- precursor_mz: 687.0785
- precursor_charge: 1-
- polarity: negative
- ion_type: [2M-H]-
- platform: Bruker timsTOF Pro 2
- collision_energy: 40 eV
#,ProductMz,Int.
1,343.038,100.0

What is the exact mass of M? 344.0442. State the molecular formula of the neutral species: C14H11F3N2O3S. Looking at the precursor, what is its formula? C28H21F6N4O6S2-.
